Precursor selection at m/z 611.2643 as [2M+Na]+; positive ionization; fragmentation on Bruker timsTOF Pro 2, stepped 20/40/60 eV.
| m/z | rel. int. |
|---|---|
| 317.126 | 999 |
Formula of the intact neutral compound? C18H18N2O2. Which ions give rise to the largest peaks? 317.126 C18H18N2NaO2+. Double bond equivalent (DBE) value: 11.
